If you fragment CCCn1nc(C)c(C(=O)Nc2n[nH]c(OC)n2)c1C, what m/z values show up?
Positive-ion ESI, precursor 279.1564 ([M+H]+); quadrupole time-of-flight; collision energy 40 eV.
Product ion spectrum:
165.1025 <483> C9H13N2O+; 123.0557 <1000> C6H7N2O+; 122.0479 <222>; 115.0616 <34> C3H7N4O+; 95.0609 <190> C5H7N2+; 94.0532 <22> C5H6N2+
Collision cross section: 167.7
